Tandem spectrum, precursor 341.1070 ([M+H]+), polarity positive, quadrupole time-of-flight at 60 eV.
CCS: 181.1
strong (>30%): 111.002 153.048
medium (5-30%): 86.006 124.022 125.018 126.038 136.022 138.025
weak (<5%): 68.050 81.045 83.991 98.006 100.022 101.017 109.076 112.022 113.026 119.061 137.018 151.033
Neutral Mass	340.0994
Precursor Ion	C17H17N4O2S+
Fragments	153.048 C7H9N2S+, 138.025 C6H6N2S+, 111.002 C4H3N2S+
Formula	C17H16N4O2S
Rdbe	12
Groups	aniline nitrogen, benzene ring, pyrrolidine, thiazole
Smiles	c1csc(N2CCCC2c2nc(-c3ccc4c(c3)CCO4)no2)n1
Name	3-(2,3-dihydro-1-benzofuran-5-yl)-5-[1-(1,3-thiazol-2-yl)pyrrolidin-2-yl]-1,2,4-oxadiazole
